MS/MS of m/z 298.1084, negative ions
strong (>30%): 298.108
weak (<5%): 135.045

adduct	[M-H]-
formula	C17H17NO4
name	n-trans-caffeoyltyramine
smiles	O=C(C=Cc1ccc(O)c(O)c1)NCCc1ccc(O)cc1
reported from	Lycium chinense, Limoniastrum guyonianum, Ceratostigma willmottianum, Annona montana and others
instrument	Orbitrap ID-X
collision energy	20% (normalized)
